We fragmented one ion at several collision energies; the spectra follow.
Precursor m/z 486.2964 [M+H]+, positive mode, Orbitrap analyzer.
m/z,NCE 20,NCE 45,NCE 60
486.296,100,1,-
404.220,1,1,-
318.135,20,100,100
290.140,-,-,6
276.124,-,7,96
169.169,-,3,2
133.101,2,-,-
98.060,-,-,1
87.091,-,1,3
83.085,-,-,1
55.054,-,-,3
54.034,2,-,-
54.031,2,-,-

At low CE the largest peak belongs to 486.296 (C28H36N7O+); by high CE, 318.135 (C18H16N5O+) is largest.
Give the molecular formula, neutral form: C28H35N7O. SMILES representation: Cc1ccc(-c2cc3c4nnc(CCC(=O)N5CCN(C6CCCCC6)CC5)n4ccn3n2)cc1C.
